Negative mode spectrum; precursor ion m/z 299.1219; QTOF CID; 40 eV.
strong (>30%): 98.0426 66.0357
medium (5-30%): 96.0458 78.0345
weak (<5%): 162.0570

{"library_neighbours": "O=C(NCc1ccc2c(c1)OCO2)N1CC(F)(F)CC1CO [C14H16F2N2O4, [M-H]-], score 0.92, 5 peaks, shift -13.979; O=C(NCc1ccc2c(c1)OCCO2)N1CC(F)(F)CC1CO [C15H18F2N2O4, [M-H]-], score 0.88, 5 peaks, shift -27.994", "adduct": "[M-H]-", "formula": "C14H18F2N2O3", "fragments": "96.0458 C5H6NO-", "smiles": "COc1cccc(CNC(=O)N2CC(F)(F)CC2CO)c1", "name": "4,4-difluoro-2-(hydroxymethyl)-N-[(3-methoxyphenyl)methyl]pyrrolidine-1-carboxamide"}
